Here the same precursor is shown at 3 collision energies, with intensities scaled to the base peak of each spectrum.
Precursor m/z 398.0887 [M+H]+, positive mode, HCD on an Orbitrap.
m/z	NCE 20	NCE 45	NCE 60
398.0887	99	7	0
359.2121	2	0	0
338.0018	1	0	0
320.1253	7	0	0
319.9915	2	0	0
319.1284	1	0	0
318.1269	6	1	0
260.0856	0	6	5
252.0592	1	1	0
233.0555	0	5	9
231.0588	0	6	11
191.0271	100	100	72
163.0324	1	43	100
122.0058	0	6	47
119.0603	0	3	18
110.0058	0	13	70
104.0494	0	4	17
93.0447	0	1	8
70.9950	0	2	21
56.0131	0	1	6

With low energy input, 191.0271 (C9H7N2OS+) is the prominent product ion; with high energy input, 163.0324 (C8H7N2S+) is.
Peak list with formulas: 231.0588 C12H11N2OS+, 191.0271 C9H7N2OS+, 163.0324 C8H7N2S+, 110.0058 C5H4NS+
Molecular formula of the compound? C16H14F3N5O2S
Identify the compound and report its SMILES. s1c(-n2cccc2)nc(C)c1C(=O)N1CCC(c2noc(C(F)(F)F)n2)C1
